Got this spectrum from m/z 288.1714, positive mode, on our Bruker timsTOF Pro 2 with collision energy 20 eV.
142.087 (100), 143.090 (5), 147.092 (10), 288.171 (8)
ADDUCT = [M+H-H2O]+
NEUTRAL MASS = 305.1739
CANDIDATE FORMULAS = C16H23N3O3 (+2.4 ppm), C15H28ClNO3 (-3.5 ppm), C16H23F4N (-6.5 ppm), C16H26ClF2N (+8.2 ppm), C11H21F2N7O (-9.4 ppm); 15 CHNOPSFCl formulas within 10 ppm
FORMULA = C16H23N3O3
PRECURSOR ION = C16H22N3O2+
FRAGMENTS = 147.092 C9H11N2+; 142.087 C7H12NO2+
SMILES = CC(C)(C(=O)N1CCN(C(=O)COC)CC1)c1ccccn1
